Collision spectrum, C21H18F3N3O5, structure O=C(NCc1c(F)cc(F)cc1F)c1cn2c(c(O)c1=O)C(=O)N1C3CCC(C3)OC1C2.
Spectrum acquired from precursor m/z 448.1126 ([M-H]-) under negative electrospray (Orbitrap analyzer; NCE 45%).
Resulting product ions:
|mz|Relative|
|:---|:---|
|286.0821|100|
|177.0295|85|
|202.0247|75|
|176.0217|24|
|364.0537|21|
|301.0418|14|
|166.0101|13|
|343.0392|12|
|261.0869|11|
|201.0172|10|
|160.9980|9|
|131.0105|9|
|186.0160|8|
|344.0486|8|
|448.1103|7|
|300.0338|7|
|323.0300|6|
|363.0453|6|
|41.9981|5|
|154.0101|5|
